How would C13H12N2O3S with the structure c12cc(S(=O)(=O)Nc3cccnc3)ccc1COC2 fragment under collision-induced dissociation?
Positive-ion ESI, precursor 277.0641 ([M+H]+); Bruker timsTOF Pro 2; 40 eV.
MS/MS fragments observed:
# Short [0-5%]
67.043, 277.065 [C13H13N2O3S+]
# Medium [5-30%]
93.046 [C5H5N2+]
# Tall [30-100%]
94.054 [C5H6N2+]
